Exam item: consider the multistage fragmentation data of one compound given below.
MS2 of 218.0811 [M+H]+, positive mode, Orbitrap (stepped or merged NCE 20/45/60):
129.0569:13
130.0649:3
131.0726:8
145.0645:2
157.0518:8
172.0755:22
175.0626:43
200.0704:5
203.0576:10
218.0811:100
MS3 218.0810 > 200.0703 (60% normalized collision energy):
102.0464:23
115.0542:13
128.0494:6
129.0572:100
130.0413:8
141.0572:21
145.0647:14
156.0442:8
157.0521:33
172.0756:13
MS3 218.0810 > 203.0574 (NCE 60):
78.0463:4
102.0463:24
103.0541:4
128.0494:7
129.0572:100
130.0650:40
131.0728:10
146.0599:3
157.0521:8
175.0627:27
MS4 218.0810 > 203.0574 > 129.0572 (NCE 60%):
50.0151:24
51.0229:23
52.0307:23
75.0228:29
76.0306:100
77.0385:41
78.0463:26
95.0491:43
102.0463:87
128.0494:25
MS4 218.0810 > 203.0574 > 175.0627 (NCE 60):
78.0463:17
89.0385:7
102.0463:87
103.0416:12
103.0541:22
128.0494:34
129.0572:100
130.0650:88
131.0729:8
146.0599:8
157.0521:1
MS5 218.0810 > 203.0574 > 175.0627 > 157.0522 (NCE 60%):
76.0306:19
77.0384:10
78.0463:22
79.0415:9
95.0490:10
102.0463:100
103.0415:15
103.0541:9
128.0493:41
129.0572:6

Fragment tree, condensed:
C12H12NO3+ -(H2O)-> C12H10NO2+
C12H12NO3+ -(CH3)-> C11H9NO3+ -(C2H2O3)-> C9H7N+
C12H12NO3+ -(CH3)-> C11H9NO3+ -(CO)-> C10H9NO2+ -(H2O)-> C10H7NO+
Candidate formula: C12H11NO3
Assigned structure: COc1ccc2cc(C(=O)O)c(C)nc2c1
